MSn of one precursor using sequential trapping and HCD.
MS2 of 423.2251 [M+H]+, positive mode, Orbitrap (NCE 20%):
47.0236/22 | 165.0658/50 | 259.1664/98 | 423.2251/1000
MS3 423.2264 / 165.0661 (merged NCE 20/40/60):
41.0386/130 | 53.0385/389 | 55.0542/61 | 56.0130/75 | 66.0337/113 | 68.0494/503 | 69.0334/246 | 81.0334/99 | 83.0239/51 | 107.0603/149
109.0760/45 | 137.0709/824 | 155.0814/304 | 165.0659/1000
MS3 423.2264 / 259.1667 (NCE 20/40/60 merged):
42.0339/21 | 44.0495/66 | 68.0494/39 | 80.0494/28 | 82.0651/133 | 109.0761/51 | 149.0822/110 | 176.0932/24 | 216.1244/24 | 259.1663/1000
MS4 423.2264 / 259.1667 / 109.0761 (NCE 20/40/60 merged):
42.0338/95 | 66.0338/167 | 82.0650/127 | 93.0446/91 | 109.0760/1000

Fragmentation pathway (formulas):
C21H27N8O2+, minus C13H18N6 gives C8H9N2O2+
C21H27N8O2+, minus C8H8N2O2 gives C13H19N6+, minus C7H10N4 gives C6H9N2+
Formula: C21H26N8O2
Smiles: n1cn(CC(=O)N2CC3CN(c4ccc5nnc(CC)n5n4)CC3C2)c(=O)c(C)c1C
